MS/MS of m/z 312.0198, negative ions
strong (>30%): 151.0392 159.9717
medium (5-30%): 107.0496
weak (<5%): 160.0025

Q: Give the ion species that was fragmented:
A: [M-H]-
Q: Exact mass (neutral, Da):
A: 313.0272
Q: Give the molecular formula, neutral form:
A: C14H13Cl2NO3
Q: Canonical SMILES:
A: O=C(O)C1CC=CCC1C(=O)Nc1cc(Cl)ccc1Cl
Q: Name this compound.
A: 6-[(2,5-dichlorophenyl)carbamoyl]cyclohex-3-ene-1-carboxylic acid
Q: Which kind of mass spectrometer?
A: Orbitrap ID-X
Q: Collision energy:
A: 30% (normalized)
